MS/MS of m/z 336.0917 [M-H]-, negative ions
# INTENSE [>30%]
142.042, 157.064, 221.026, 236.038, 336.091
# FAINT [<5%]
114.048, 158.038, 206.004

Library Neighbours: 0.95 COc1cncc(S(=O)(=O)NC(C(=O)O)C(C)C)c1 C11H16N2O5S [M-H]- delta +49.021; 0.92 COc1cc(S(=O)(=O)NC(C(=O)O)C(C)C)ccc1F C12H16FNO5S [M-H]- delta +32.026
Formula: C16H19NO5S
Fragments: 236.038 C11H10NO3S-, 221.026 C11H9O3S-, 157.064 C11H9O-, 142.042 C10H6O-, 114.048 C9H6-
Rdbe: 8
Smiles: O=S(=O)(NC(C(=O)O)C(C)C)c1ccc(OC)c2ccccc12
Instrument: Bruker timsTOF Pro 2
Collision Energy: stepped 20/40/60 eV
Ccs: 178.6
